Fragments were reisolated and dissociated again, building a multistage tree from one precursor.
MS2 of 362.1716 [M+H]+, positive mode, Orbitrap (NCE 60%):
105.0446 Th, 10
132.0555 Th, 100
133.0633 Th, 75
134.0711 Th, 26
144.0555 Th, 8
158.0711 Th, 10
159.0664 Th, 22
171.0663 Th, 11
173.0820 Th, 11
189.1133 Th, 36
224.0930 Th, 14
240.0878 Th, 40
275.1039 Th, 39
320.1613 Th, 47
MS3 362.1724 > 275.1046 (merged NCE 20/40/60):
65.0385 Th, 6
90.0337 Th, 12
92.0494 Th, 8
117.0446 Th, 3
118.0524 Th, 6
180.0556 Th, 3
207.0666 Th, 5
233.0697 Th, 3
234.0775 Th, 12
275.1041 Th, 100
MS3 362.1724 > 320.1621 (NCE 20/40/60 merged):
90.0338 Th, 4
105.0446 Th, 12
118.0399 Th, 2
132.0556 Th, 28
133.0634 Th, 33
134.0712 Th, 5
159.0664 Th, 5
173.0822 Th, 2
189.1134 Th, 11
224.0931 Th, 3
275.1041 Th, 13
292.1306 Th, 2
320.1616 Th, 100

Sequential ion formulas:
C19H20N7O+ -(C4H9NO)-> C15H11N6+
C19H20N7O+ -(C2H2O)-> C17H18N7+
Formula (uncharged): C19H19N7O
Translate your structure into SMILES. CCn1cc(C2CC(=O)Nc3c2c(C)nn3-c2nc3ccccc3[nH]2)cn1
Name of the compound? 1-(1H-1,3-BENZODIAZOL-2-YL)-4-(1-ETHYL-1H-PYRAZOL-4-YL)-3-METHYL-1H,4H,5H,6H,7H-PYRAZOLO[3,4-B]PYRIDIN-6-ONE
